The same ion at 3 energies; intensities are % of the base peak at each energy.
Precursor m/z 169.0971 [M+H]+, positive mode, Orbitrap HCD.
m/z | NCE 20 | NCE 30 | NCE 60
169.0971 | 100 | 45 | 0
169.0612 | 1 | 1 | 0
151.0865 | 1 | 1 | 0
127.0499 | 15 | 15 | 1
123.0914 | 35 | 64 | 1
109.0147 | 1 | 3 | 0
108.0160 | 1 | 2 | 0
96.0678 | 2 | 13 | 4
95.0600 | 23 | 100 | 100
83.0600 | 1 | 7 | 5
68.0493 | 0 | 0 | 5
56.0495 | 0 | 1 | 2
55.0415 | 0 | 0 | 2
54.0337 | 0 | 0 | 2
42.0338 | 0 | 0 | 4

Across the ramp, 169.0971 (C8H13N2O2+) is the base peak at the low end and 95.0600 (C5H7N2+) at the high end.
Write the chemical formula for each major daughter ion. 123.0914 C7H11N2+, 96.0678 C5H8N2+, 95.0600 C5H7N2+. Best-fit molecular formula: C8H12N2O2. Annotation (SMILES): CC(Cc1ccnn1C)C(=O)O.
